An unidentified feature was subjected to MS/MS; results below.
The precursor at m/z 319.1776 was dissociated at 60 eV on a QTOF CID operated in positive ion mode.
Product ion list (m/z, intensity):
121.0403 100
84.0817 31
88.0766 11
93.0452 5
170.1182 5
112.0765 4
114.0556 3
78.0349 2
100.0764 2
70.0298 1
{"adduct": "[M+H]+", "precursor_ion": "C16H23N4O3+", "diagnostic_ions": "84.0817 = tetrahydropyridinium (piperidine type)", "formula": "C16H22N4O3", "rdbe": "8", "smiles": "O=C(Nc1ccncc1)N1CCCC(C(=O)N2CCOCC2)C1"}
